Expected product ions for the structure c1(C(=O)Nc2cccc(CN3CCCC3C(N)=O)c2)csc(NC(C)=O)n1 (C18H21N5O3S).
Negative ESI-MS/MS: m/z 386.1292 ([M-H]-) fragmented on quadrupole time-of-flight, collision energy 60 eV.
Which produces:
mz <- c(83.025, 99.003, 141.013, 107.024, 81.975, 243.124, 130.053, 70.983, 65.014, 183.095, 97.994, 74.991)
intensity <- c(999, 869, 518, 347, 299, 238, 173, 147, 112, 74, 59, 58)
ion <- c("C3H3N2O-", "C3H3N2S-", "C5H5N2OS-", NA, "C3NS-", NA, "C8H6N2-", NA, "C3HN2-", NA, "C3H2N2S-", NA)
Collision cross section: 203.5
